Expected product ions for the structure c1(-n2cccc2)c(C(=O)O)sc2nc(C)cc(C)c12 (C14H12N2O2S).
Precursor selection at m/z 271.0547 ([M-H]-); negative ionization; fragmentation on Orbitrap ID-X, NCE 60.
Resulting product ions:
148.0220 100 C8H6NS-
66.0344 85 C4H4N-
225.0485 69 C13H9N2S-
57.9752 52
227.0638 19 C13H11N2S-
64.0188 17 C4H2N-
187.0325 11
